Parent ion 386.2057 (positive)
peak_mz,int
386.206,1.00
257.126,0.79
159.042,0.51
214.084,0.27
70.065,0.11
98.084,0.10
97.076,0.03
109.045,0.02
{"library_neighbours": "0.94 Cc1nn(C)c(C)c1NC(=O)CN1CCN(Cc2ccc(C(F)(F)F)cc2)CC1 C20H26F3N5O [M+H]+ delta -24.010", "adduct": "[M+H]+", "formula": "C19H26F3N3O2", "fragments": "257.126 C13H16F3N2+; 214.084 C11H11F3N+; 159.042 C8H6F3+", "smiles": "CC1CN(C(=O)CN2CCN(Cc3cccc(C(F)(F)F)c3)CC2)CCO1", "instrument": "Bruker timsTOF Pro 2", "collision_energy": "20/40/60 eV combined", "ccs": "190.2"}
